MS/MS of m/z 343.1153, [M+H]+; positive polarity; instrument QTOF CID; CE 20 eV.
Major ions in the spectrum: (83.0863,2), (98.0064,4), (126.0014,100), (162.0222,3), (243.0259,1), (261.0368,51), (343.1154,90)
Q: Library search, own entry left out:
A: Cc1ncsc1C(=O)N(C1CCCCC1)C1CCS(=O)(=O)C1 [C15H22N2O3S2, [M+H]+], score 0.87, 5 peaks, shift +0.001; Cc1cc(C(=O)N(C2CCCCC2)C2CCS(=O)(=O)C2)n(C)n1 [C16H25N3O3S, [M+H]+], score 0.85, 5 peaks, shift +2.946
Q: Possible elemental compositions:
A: C15H22N2O3S2 (+2.5 ppm), C12H20F2N2O5S (+5.6 ppm), C18H16ClFN4 (+9.6 ppm); 83 CHNOPSFCl formulas within 10 ppm
Q: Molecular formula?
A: C15H22N2O3S2
Q: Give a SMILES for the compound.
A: Cc1ncc(C(=O)N(C2CCCCC2)C2CCS(=O)(=O)C2)s1
